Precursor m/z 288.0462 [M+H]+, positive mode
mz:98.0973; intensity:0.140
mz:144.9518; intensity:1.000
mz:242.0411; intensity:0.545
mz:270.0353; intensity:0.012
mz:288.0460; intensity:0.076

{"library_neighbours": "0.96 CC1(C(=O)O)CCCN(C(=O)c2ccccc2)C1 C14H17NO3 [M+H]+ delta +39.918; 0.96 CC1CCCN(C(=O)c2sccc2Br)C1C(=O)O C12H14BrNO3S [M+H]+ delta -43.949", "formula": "C12H14ClNO3S", "precursor_ion": "C12H15ClNO3S+", "fragments": "242.0411 C11H13ClNOS+; 144.9518 C5H2ClOS+; 98.0973 C6H12N+", "smiles": "CC1CCC(C(=O)O)N(C(=O)c2sccc2Cl)C1", "name": "1-(3-chlorothiophene-2-carbonyl)-5-methylpiperidine-2-carboxylic acid", "instrument": "Bruker timsTOF Pro 2", "collision_energy": "20 eV", "ccs": "157.2"}
